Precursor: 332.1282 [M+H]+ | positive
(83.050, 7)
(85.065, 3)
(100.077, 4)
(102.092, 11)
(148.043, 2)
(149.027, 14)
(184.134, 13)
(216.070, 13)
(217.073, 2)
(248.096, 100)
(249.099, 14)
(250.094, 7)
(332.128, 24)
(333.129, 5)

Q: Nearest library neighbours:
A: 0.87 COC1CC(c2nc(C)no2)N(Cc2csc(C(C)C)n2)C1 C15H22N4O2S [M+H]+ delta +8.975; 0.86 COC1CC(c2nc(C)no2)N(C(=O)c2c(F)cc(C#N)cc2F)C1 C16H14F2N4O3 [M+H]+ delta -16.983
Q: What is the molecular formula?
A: C13H21N3O5S
Q: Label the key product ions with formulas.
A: 248.096 C10H18NO4S+; 216.070 C9H14NO3S+; 149.027 C5H9O3S+; 102.092 C5H12NO+; 83.050 C5H7O+
Q: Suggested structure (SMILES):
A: COC1CC(c2nc(C)no2)N(S(=O)(=O)CC2CCCO2)C1
Q: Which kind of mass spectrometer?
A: Bruker timsTOF Pro 2
Q: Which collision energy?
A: 20 eV
Q: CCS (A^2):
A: 165.9
